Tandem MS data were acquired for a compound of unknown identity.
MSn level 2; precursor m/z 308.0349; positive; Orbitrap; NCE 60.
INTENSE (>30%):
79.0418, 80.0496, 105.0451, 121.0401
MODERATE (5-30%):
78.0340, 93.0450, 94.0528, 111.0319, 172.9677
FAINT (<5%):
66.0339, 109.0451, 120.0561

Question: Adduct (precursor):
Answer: [M+H]+
Question: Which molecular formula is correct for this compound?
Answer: C14H11Cl2N3O
Question: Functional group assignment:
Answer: amide; benzene ring; pyridine; aryl chloride
Question: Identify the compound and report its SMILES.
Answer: CC(=NNC(=O)c1ccncc1)c1ccc(Cl)c(Cl)c1
